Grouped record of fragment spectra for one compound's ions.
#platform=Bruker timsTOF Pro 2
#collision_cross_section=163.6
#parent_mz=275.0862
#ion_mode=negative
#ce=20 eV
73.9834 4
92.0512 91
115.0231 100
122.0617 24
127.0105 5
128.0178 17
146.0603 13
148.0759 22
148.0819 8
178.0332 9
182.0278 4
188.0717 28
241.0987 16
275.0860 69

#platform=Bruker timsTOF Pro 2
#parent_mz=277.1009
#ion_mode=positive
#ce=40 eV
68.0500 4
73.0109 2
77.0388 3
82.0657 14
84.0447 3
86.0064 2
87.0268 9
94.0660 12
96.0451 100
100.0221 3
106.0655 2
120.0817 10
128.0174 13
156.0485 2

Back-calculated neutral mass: 276.0935 from 275.0862 as [M-H]-, 276.0936 from 277.1009 as [M+H]+.
Question: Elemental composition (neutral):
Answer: C14H16N2O2S
Question: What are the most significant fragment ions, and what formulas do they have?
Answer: from the [M+H]+ precursor, 128.0174 C5H6NOS+, 120.0817 C8H10N+, 96.0451 C5H6NO+, 94.0660 C6H8N+, 87.0268 C4H7S+
Question: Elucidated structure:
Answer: Cc1cc(CSC(C)C(=O)Nc2ccccc2)on1
